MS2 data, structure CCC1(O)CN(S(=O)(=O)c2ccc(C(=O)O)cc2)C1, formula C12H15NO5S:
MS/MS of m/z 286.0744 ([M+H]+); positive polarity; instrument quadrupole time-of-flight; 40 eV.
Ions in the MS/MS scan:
65.0392 (37), 68.0495 (11), 82.0648 (24), 93.0337 (14), 103.0196 (5), 121.0288 (100), 168.9966 (10)
Ion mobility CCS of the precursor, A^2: 162.9
